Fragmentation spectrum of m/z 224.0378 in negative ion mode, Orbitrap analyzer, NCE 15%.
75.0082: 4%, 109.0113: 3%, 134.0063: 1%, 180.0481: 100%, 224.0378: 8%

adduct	[M-H]-
formula	C10H11NO3S
fragments	180.0481 C9H10NOS-; 109.0113 C6H5S-
neutral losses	CO2 (carbon dioxide) to 180.0481
smiles	CC(=O)N1CCc2sc(C(=O)O)cc2C1
